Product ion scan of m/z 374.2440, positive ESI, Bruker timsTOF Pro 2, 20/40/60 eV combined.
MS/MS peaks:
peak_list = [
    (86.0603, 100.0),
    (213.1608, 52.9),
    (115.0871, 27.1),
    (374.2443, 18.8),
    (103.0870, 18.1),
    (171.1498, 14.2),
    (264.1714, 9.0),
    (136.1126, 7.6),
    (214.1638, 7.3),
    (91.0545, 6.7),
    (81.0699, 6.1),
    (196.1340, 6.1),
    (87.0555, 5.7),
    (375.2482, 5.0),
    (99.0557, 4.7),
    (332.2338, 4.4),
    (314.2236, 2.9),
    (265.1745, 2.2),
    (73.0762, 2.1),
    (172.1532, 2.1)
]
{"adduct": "[M+H]+", "formula": "C21H31N3O3", "name": "7-acetyl-N-(3-phenylpropyl)-3-oxa-7,10-diazaspiro[5.6]dodecane-10-carboxamide", "smiles": "CC(=O)N1CCN(C(=O)NCCCc2ccccc2)CCC12CCOCC2"}
